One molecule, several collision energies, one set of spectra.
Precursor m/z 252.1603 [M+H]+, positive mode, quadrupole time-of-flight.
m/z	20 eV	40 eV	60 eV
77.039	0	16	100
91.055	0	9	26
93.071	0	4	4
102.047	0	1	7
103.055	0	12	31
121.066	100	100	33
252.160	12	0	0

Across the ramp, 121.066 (C8H9O+) is the base peak at the low end and 77.039 (C6H5+) at the high end.
1. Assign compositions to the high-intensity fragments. 121.066 C8H9O+; 103.055 C8H7+; 91.055 C7H7+; 77.039 C6H5+
2. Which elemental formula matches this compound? C14H21NO3
3. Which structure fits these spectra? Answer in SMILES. Cc1ccc(CNC2(CCO)CCOC2)cc1O
